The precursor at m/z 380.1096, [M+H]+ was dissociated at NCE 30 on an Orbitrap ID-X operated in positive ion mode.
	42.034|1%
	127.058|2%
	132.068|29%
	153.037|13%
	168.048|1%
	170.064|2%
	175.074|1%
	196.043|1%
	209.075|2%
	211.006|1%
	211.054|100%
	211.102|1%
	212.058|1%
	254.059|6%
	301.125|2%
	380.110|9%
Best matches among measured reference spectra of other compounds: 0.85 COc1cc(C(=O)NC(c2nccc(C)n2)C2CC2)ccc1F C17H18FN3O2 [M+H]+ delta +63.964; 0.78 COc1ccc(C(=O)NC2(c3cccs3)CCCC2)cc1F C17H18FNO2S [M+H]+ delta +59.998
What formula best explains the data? C17H21N3O3S2
Write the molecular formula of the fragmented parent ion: C17H22N3O3S2+
Which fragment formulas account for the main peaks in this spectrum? 254.059 C10H12N3O3S+; 211.054 C9H11N2O2S+; 153.037 C8H9OS+; 132.068 C8H8N2+
Can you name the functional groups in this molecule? amide, aniline nitrogen, sulfonamide, benzene ring, thiophene
Elucidated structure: CCCc1cc(C(=O)NN=C(C)c2ccc(NS(C)(=O)=O)cc2)cs1
